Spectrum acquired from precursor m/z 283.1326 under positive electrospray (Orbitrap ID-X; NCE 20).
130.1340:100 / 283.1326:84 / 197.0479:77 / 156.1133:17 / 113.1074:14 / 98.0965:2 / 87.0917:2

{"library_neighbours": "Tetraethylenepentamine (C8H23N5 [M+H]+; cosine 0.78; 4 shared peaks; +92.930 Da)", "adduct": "[M+H]+", "formula": "C13H19ClN4O", "rdbe": "6", "smiles": "O=C(NCCN1CCNCC1)Nc1ccc(Cl)cc1"}
